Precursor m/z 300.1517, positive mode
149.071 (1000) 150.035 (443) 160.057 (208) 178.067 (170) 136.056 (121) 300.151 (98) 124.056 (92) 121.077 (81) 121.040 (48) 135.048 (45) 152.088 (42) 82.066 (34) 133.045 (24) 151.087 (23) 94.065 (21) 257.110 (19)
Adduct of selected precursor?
[M+H]+
What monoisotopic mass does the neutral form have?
299.1434
Possible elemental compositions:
C16H23ClFNO (-2.7 ppm), C9H17N9O3 (-3.4 ppm), C17H18FN3O (+3.5 ppm), C12H18F5N3 (+7.8 ppm); 25 CHNOPSFCl formulas within 10 ppm
Anyone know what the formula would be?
C17H18FN3O
Precursor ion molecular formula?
C17H19FN3O+
SMILES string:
O=C(c1cnn2c1CCCC2)N1CCCc2cc(F)ccc21
Instrument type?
Bruker timsTOF Pro 2
Which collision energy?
40 eV
